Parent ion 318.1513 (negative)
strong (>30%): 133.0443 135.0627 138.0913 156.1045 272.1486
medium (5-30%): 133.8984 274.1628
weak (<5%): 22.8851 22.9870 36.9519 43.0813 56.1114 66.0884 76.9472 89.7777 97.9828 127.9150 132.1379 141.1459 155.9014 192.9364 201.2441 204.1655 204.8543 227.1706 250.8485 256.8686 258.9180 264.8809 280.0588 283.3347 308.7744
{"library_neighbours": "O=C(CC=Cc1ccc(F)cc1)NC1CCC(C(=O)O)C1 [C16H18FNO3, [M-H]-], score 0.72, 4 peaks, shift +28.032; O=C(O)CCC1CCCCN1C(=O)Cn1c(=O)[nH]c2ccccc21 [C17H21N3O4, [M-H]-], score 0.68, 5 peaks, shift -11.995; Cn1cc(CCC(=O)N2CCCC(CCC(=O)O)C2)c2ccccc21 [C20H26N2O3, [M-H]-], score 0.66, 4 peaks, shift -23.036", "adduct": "[M-H]-", "formula": "C18H22FNO3", "fragments": "274.1628 C17H21FNO-, 272.1486 C17H19FNO-, 227.1706 C16H21N-, 156.1045 C8H14NO2-, 135.0627 C9H8F-", "groups": "carboxylic acid, amide, benzene ring, piperidine, aryl fluoride", "smiles": "O=C(O)CCC1CCCCN1C(=O)C1CC1c1ccc(F)cc1", "instrument": "Bruker timsTOF Pro 2", "collision_energy": "40 eV", "ccs": "187.6"}
